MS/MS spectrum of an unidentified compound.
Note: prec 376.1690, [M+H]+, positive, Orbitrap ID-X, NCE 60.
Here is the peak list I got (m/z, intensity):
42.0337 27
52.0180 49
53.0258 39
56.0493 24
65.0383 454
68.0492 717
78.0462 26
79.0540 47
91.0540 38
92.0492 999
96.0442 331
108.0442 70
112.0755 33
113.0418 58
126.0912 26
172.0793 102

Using [M+H]+, the arithmetic 376.1690 - 1.0073 gives 375.1617 Da for M.
formula_candidates=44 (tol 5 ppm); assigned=C19H25N3O3S; error=+0.2 ppm; rdbe=9
Fragments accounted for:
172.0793 C8H14NOS+, loss of C11H12N2O2
108.0442 C6H6NO+, loss of C13H20N2O2S
96.0442 C5H6NO+, loss of C14H20N2O2S
92.0492 C6H6N+, loss of C13H20N2O3S
68.0492 C4H6N+, loss of C15H20N2O3S
65.0383 C5H5+, loss of C14H21N3O3S
52.0180 C3H2N+, loss of C16H24N2O3S
Suggested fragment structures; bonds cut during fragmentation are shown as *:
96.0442 *Cc1conc1C
Output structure c1(N=S2(=O)CCC3(CC2)CN(Cc2conc2C)CCO3)ccccc1, formula C19H25N3O3S.
